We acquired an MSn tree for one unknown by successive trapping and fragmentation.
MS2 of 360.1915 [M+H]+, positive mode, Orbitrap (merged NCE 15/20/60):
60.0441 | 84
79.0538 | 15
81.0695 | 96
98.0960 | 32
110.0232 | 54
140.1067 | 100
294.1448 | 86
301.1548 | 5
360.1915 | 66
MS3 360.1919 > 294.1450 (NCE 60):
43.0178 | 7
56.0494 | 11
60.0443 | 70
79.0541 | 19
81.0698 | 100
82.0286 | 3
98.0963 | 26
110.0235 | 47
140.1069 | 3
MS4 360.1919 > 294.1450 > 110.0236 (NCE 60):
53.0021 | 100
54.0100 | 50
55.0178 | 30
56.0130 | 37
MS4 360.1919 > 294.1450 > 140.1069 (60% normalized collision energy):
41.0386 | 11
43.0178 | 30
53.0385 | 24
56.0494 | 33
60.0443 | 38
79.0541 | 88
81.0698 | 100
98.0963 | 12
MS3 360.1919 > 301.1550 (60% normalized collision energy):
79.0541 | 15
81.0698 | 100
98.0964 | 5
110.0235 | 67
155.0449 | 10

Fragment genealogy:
C19H26N3O4+ -(C5H6)-> C14H20N3O4+ -(C9H16N2O2)-> C5H4NO2+
C19H26N3O4+ -(C5H6)-> C14H20N3O4+ -(C6H6N2O3)-> C8H14NO+
C19H26N3O4+ -(C2H5NO)-> C17H21N2O3+
Question: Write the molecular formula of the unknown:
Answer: C19H25N3O4
Question: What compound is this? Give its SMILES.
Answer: CC(=O)NC1CCC(NC(=O)CN2C(=O)C3C4C=CC(C4)C3C2=O)CC1
